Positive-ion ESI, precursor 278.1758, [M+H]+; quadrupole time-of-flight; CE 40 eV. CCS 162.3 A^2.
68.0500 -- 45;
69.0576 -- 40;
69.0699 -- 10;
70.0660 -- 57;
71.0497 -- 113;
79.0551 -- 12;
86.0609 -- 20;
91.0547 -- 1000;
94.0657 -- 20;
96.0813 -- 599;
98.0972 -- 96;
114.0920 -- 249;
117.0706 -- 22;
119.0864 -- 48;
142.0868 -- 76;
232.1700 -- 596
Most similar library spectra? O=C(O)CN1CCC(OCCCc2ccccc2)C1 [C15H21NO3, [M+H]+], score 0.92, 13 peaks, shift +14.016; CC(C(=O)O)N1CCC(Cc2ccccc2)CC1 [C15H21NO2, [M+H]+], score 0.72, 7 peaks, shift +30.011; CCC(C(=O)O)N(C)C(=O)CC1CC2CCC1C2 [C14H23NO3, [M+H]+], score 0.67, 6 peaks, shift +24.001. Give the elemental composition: C16H23NO3. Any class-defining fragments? 91.0547 = benzyl/tropylium, 70.0660 = pyrrolinium (proline/pyrrolidine immonium). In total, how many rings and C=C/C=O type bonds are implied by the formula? 6. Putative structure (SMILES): CC(C(=O)O)N1CCC(OCCCc2ccccc2)C1.
